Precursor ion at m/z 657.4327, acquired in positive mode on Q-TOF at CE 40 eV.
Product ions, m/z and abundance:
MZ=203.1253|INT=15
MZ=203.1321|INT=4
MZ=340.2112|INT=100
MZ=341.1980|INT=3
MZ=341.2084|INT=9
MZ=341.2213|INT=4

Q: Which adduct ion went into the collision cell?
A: [2M+Na]+
Q: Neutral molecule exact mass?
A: 317.2216
Q: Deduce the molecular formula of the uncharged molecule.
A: C17H27N5O
Q: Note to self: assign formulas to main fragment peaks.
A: 340.2112 C17H27N5NaO+
